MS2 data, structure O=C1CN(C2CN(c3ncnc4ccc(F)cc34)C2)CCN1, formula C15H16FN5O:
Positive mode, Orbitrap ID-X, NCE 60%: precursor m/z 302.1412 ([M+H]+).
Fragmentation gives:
44.0495 / 4 [C2H6N+], 56.0494 / 19 [C3H6N+], 58.0650 / 5 [C3H8N+], 82.0650 / 6 [C5H8N+], 85.0759 / 36 [C4H9N2+], 111.0916 / 10 [C6H11N2+], 113.0709 / 4 [C5H9N2O+], 147.0352 / 7 [C8H4FN2+], 149.0509 / 26 [C8H6FN2+], 175.0539 / 3, 176.0619 / 100 [C9H7FN3+], 188.0619 / 4 [C10H7FN3+], 190.0775 / 6 [C10H9FN3+], 202.0775 / 10 [C11H9FN3+]
